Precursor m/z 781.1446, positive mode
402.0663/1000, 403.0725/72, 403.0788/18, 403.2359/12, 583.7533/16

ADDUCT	[2M+Na]+
NEUTRAL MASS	379.0773
FORMULA	C15H17N5O3S2
PRECURSOR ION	C30H34N10NaO6S4+
INSTRUMENT	Bruker timsTOF Pro 2
COLLISION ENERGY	20 eV
CCS	273.8
